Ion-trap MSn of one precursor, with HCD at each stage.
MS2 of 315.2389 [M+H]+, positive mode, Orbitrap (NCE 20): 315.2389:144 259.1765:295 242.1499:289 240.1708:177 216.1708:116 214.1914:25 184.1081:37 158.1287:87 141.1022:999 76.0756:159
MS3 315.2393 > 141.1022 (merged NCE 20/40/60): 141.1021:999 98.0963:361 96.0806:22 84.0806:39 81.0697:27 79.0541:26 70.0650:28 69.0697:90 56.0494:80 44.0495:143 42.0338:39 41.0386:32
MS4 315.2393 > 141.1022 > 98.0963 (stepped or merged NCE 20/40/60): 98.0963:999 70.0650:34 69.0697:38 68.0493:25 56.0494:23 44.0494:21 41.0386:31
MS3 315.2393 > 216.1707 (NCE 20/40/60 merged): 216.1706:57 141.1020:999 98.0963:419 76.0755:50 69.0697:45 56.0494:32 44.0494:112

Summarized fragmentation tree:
C15H31N4O3+ -(C8H18N2O2)-> C7H13N2O+ -(CHNO)-> C6H12N+
C15H31N4O3+ -(C5H9NO)-> C10H22N3O2+
Which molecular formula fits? C15H30N4O3
Please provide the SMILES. COCCNC(=O)NCC1CCN(C(=O)NC(C)(C)C)CC1
